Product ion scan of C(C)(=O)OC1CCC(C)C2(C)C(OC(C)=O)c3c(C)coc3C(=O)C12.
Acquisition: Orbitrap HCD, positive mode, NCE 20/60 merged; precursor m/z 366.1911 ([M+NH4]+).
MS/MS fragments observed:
"M/Z","norm. int.","ion"
"123.044","0.08","C7H7O2+"
"131.085","0.03","C10H11+"
"137.060","0.05","C8H9O2+"
"159.080","0.08","C11H11O+"
"187.112","0.04","C13H15O+"
"199.075","0.03","C13H11O2+"
"201.128","0.05","C14H17O+"
"214.099","0.03","C14H14O2+"
"229.123","0.21","C15H17O2+"
"247.133","0.07","C15H19O3+"
"289.144","1.00","C17H21O4+"
"307.155","0.03","C17H23O5+"
